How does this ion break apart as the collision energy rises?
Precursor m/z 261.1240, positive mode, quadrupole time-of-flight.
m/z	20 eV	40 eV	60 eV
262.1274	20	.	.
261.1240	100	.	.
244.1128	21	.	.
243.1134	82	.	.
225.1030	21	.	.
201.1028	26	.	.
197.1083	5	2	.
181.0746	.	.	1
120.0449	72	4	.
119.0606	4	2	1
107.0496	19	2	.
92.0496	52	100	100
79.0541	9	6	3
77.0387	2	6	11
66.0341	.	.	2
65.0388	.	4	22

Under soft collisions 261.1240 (C14H17N2O3+) leads; under hard collisions 92.0496 (C6H6N+) leads.
- By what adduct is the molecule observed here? [M+H]+
- Propose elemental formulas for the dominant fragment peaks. 243.1134 C14H15N2O2+; 225.1030 C14H13N2O+; 201.1028 C12H13N2O+; 120.0449 C7H6NO+; 107.0496 C7H7O+; 92.0496 C6H6N+; 77.0387 C6H5+; 65.0388 C5H5+
- Formula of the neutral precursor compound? C14H16N2O3
- Can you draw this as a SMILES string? Cc1ccnc(C(=O)NC2CC2C2CC2C(=O)O)c1
